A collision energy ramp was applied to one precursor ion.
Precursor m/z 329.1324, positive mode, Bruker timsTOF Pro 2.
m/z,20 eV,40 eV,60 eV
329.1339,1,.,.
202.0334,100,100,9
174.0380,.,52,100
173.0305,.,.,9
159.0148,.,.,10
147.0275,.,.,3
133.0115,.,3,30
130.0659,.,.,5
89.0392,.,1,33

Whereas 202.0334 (C11H8NOS+) is the most intense fragment under gentle conditions, 174.0380 (C10H8NS+) prevails under harsh ones.
Note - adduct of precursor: [M+H]+. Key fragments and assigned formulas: 202.0334 C11H8NOS+, 174.0380 C10H8NS+, 159.0148 C9H5NS+, 89.0392 C7H5+. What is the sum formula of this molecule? C18H20N2O2S. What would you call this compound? rac-4-(2-methyl-1,3-thiazol-4-yl)-N-[(1R,2R)-2-(oxolan-2-yl)cyclopropyl]benzamide. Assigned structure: Cc1nc(-c2ccc(C(=O)NC3CC3C3CCCO3)cc2)cs1.
